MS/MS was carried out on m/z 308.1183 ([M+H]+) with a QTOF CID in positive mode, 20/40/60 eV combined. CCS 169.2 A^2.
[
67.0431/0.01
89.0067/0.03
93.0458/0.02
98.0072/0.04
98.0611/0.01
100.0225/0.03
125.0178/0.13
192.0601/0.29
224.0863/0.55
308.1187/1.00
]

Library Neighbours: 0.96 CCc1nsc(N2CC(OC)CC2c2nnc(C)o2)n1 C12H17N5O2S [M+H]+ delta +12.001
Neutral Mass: 307.1103
Candidate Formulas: C21H13N3 (+0.2 ppm), C13H17N5O2S (+2.4 ppm), C12H19ClF5N (-5.2 ppm), C10H15F2N5O4 (+5.9 ppm), C12H21NO6S (+6.7 ppm); 39 CHNOPSFCl formulas within 10 ppm
Formula: C13H17N5O2S
Precursor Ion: C13H18N5O2S+
Fragments: 224.0863 C10H14N3OS+, 192.0601 C9H10N3S+, 125.0178 C5H5N2S+
Smiles: n1oc(C2CC(OC)CN2c2nc(C3CC3)ns2)nc1C
